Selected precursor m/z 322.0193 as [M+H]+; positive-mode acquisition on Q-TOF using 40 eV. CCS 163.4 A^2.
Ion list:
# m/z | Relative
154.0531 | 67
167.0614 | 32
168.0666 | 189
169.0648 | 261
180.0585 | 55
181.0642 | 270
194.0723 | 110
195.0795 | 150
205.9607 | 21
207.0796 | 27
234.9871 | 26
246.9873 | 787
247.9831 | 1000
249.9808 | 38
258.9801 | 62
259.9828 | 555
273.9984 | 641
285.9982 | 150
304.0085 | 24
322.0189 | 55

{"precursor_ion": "C13H13BrN3O2+", "fragments": "285.9982 C13H9BrN3+, 273.9984 C12H9BrN3+, 259.9828 C11H7BrN3+, 247.9831 C10H7BrN3+, 246.9873 C11H8BrN2+, 195.0795 C12H9N3+, 194.0723 C12H8N3+, 154.0531 C10H6N2+", "formula": "C13H12BrN3O2", "groups": "alcohol; aniline nitrogen; nitrile; benzene ring; pyridine; aryl bromide", "smiles": "OC(CO)CNc1c(C#N)cnc2c(Br)cccc12"}
